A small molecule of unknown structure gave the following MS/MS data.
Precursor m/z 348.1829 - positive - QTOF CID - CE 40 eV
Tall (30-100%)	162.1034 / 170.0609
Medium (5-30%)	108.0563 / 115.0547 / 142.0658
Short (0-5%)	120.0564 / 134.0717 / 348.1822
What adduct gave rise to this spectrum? [M+H]+. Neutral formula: C20H21N5O. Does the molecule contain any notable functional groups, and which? amide, aniline nitrogen, benzene ring, pyridine, pyrrolidine. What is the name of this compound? 2-methyl-N-{[1-(pyridazin-3-yl)pyrrolidin-2-yl]methyl}quinoline-6-carboxamide. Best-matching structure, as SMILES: Cc1ccc2cc(C(=O)NCC3CCCN3c3cccnn3)ccc2n1.
